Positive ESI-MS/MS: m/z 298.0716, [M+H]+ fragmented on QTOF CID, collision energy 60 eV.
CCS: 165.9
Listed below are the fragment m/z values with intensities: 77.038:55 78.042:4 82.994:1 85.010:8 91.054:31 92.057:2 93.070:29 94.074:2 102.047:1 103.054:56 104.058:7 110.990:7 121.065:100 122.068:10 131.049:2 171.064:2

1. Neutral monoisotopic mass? 297.0635
2. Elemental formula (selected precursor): C14H14F2NO2S+
3. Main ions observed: 121.065 C8H9O+, 103.054 C8H7+, 77.038 C6H5+
4. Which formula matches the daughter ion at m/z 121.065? C8H9O+
5. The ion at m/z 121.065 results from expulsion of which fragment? C6H5F2NOS
6. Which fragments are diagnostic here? 91.054 = benzyl/tropylium; 77.038 = phenyl
7. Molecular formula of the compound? C14H13F2NO2S
8. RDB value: 8
9. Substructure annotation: amide, benzene ring, thiophene
10. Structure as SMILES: CC(NC(=O)c1ccsc1)c1ccc(OC(F)F)cc1
11. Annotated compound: N-{1-[4-(difluoromethoxy)phenyl]ethyl}thiophene-3-carboxamide
